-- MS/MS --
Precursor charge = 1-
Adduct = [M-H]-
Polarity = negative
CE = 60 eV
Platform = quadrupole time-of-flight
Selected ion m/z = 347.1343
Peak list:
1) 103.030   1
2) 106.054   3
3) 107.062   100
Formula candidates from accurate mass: C17H21FN4OS (-1.2 ppm), C12H16N10O3 (+2.6 ppm), C16H25FO5S (+2.6 ppm), C18H22FN2O2P (+3.7 ppm); 73 CHNOPSFCl formulas within 10 ppm
Which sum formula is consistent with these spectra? C17H21FN4OS
How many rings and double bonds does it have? 9
In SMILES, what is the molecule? Cc1ccncc1NC(=O)NCC1CC(F)CN1Cc1cccs1
Compound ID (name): 3-{[(2S,4S)-4-fluoro-1-[(thiophen-2-yl)methyl]pyrrolidin-2-yl]methyl}-1-(4-methylpyridin-3-yl)urea
